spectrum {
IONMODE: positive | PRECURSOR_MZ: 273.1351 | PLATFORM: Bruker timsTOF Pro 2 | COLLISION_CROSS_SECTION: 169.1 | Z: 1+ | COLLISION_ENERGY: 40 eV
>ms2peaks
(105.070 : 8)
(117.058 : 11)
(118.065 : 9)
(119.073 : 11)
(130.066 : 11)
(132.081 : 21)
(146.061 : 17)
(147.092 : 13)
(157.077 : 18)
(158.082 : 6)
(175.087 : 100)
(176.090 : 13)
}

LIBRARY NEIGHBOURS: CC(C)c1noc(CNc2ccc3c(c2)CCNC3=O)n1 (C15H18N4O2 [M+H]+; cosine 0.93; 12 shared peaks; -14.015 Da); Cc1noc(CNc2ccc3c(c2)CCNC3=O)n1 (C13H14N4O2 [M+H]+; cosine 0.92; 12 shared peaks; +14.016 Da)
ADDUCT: [M+H]+
FORMULA: C14H16N4O2
RDBE: 9
SMILES: n1oc(CNc2ccc3c(c2)CCNC3=O)nc1CC
